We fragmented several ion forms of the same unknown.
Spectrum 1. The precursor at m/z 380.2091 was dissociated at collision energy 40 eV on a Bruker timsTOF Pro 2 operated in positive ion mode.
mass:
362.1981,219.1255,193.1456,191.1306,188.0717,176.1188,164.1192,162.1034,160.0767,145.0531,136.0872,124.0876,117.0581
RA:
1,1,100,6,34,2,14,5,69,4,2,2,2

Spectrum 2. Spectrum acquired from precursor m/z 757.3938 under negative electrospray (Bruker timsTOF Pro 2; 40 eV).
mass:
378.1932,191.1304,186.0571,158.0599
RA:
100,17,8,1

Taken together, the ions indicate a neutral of 379.2018 from 380.2091 as [M+H]+, 379.2005 from 757.3938 as [2M-H]-.
Q: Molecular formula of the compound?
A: C21H25N5O2
Q: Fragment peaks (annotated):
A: from the [M+H]+ precursor, 193.1456 C10H17N4+, 191.1306 C10H15N4+, 188.0717 C11H10NO2+, 164.1192 C9H14N3+, 160.0767 C10H10NO+
Q: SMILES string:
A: COc1ccc2[nH]cc(CC(=O)N3CCCC(c4n[nH]c(C5CC5)n4)C3)c2c1
